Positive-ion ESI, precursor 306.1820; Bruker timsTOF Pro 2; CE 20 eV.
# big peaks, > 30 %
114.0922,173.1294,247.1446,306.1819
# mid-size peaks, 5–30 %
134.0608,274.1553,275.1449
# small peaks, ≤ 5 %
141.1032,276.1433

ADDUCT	[M+H]+
CANDIDATE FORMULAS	C16H23N3O3 (+2.6 ppm), C15H28ClNO3 (-3.4 ppm), C14H20FN7 (-5.6 ppm), C10H24N7O2P (+5.9 ppm), C11H23F4N3O2 (+6.8 ppm); 15 CHNOPSFCl formulas within 10 ppm
FORMULA	C16H23N3O3
FRAGMENTS	274.1553 C15H20N3O2+; 247.1446 C14H19N2O2+; 173.1294 C8H17N2O2+; 134.0608 C8H8NO+; 114.0922 C6H12NO+
SMILES	CNC(=O)C1(COC)CCCN1C(=O)Cc1cccnc1C
